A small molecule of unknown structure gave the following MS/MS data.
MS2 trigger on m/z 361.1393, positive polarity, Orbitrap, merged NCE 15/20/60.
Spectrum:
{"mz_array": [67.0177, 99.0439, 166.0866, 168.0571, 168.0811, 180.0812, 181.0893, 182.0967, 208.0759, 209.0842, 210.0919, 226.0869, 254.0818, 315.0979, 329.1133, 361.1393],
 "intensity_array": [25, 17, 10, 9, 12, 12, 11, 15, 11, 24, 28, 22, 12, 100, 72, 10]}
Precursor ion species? [M+H]+. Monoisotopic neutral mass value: 360.1321. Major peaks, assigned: 329.1133 C17H17N2O5+, 315.0979 C16H15N2O5+, 210.0919 C14H12NO+. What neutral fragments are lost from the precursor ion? CH4O (methanol) to 329.1133; C2H6O (ethanol) to 315.0979. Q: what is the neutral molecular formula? C18H20N2O6. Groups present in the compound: ester; methoxy; nitro; benzene ring. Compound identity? nitrendipine. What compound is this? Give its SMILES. CCOC(=O)C1=C(C)NC(C)=C(C(=O)OC)C1c1cccc([N+](=O)[O-])c1.
